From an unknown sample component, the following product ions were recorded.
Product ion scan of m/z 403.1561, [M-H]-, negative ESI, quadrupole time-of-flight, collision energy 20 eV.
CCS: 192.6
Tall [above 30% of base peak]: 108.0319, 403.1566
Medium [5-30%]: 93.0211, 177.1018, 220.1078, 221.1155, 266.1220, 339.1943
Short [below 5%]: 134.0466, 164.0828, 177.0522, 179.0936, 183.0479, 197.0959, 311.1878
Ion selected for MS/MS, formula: C18H23N6O3S-
Assign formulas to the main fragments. 266.1220 C14H20NO2S-; 221.1155 C9H13N6O-; 183.0479 C9H11O2S-; 108.0319 C3H2N5-
m/z 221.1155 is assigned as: C9H13N6O-
Write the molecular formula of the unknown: C18H24N6O3S
Propose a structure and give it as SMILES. CC(C)CC(NS(=O)(=O)c1ccc(C(C)C)cc1)c1nc(-c2nnc[nH]2)no1
